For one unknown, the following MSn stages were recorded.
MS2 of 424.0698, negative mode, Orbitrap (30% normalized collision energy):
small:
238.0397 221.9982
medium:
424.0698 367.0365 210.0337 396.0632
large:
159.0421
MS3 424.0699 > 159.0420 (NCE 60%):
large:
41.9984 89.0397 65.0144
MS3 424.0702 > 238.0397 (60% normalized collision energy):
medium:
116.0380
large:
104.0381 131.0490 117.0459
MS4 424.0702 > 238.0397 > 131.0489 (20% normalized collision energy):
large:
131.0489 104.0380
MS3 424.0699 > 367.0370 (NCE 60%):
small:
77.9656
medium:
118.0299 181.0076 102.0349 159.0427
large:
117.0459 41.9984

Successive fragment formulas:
C17H13F3N5O3S- -(C9H7N5O3S)-> C8H6F3-
C17H13F3N5O3S- -(C9H5F3O)-> C8H8N5O2S-
adduct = [M-H]-
formula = C17H14F3N5O3S
smiles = Cn1nnnc1-c1cccc(S(=O)(=O)NC(=O)Cc2ccc(C(F)(F)F)cc2)c1
